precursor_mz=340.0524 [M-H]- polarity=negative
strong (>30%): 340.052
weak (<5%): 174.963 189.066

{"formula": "C14H16ClN3O3S", "smiles": "O=S(=O)(Nc1cnn(C2CCOCC2)c1)c1cccc(Cl)c1", "instrument": "Orbitrap ID-X", "collision_energy": "NCE 20"}
